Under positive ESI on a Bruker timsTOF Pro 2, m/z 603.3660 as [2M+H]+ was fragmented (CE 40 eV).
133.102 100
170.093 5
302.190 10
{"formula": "C17H23N3O2", "groups": "lactam; tertiary amine; benzene ring; piperazine", "smiles": "Cc1cc(C)c(CN2CCN3C(=O)C(=O)NCC3C2)cc1C", "name": "8-[(2,4,5-trimethylphenyl)methyl]-octahydro-1H-[1,4]diazino[1,2-a]pyrazine-3,4-dione"}
